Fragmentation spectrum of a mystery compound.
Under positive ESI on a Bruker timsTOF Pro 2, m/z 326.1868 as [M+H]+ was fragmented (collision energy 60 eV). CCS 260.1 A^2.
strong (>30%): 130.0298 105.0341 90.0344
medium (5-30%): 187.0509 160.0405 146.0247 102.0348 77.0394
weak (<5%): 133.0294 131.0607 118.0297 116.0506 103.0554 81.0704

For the [M+H]+ case the neutral comes to 326.1868 - 1.0073 = 325.1795 Da.
At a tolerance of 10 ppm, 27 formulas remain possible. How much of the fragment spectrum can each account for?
C19H23N3O2 +1.5 ppm, 95%
C16H24FN3O3 -2.0 ppm, 71%
C17H28NO3P -3.6 ppm, 71%
C14H24ClN7 +4.2 ppm, 78%
C12H20FN9O +6.3 ppm, 88%
The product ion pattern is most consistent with C19H23N3O2 (mass error +1.5 ppm, RDBE 10).
Annotated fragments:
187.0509 C10H7N2O2+, loss of C9H17N
130.0298 C8H4NO+, loss of C11H20N2O
118.0297 C7H4NO+, loss of C12H20N2O
105.0341 C7H5O+, loss of C12H19N3O; benzoyl
102.0348 C7H4N+, loss of C12H20N2O2
90.0344 C6H4N+, loss of C13H20N2O2
77.0394 C6H5+, loss of C13H19N3O2; phenyl
Structural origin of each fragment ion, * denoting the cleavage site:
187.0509 *C(=O)c1ccccc1-c1nnc(C)o1
118.0297 *NC(=O)c1ccccc1*
105.0341 *C(=O)c1ccccc1*
77.0394 *c1ccccc1*
Hence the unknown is Cc1nnc(-c2ccccc2C(=O)NC2CC2C2CCCCC2)o1, corresponding to C19H23N3O2.
